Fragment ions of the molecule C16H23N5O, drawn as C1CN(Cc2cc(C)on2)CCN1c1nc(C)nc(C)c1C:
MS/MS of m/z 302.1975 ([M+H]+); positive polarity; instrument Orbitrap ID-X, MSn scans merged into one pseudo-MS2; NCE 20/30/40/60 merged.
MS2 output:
42.034|12 C2H4N+
53.038|15 C4H5+
79.054|4
80.049|20 C5H6N+
82.065|7 C5H8N+
106.052|4 C6H6N2+
108.068|6 C6H8N2+
121.076|8 C7H9N2+
123.092|3 C7H11N2+
137.107|7 C8H13N2+
138.102|44 C7H12N3+
150.102|4 C8H12N3+
162.102|10 C9H12N3+
164.118|100 C9H14N3+
190.134|47 C11H16N3+
205.145|4 C11H17N4+
219.160|20 C12H19N4+
302.197|34 C16H24N5O+
